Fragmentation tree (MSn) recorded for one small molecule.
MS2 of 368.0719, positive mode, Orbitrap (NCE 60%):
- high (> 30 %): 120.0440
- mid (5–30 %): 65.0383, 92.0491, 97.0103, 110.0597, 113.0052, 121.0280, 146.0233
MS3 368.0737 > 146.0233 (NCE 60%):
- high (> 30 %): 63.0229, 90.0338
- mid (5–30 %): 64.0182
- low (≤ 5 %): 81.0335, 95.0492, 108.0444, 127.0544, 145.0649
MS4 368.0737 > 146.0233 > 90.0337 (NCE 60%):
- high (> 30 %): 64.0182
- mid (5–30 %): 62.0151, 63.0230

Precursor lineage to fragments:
C15H18N3O4S2+ -(C7H14N2O2S2)-> C8H4NO2+ -(C2O2)-> C6H4N+
ADDUCT: [M+H]+
FORMULA: C15H17N3O4S2
SMILES: c1cc(C(=O)NCC)ccc1NC(=O)Cc1ccc(S(N)(=O)=O)s1
